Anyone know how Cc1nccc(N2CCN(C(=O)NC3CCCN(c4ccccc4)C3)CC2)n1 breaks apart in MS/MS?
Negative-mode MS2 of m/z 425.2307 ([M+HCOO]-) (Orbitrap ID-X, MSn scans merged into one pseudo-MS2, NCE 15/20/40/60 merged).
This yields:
**big peaks** 44.9977
**mid-size peaks** 177.1142; 379.2251; 108.0566
